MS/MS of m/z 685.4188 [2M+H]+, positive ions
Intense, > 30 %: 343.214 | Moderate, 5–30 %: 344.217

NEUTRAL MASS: 342.2056
FORMULA: C19H26N4O2
FRAGMENTS: 343.214 C19H27N4O2+
INSTRUMENT: Bruker timsTOF Pro 2
COLLISION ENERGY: 20 eV
CCS: 254.9
